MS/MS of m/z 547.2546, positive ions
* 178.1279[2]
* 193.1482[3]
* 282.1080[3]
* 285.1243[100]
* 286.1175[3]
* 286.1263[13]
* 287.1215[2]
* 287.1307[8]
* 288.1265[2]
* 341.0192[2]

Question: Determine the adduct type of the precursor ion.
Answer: [2M+Na]+
Question: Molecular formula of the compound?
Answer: C14H18N2O3
Question: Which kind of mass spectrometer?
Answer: Bruker timsTOF Pro 2
Question: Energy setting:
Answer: 20/40/60 eV combined
Question: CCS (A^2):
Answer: 226.8
